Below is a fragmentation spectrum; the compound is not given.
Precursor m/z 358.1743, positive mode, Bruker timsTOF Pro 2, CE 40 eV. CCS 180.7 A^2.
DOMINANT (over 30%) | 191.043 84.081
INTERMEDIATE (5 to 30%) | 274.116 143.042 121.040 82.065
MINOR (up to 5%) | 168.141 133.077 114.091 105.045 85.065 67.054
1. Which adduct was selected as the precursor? [M+H]+
2. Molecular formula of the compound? C17H22F3N3O2
3. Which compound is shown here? 2,2,2-trifluoro-N-[1-(2-methylbutanoyl)piperidin-4-yl]-N-(pyridin-3-yl)acetamide
4. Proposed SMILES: N1(C(=O)C(C)CC)CCC(N(C(=O)C(F)(F)F)c2cccnc2)CC1
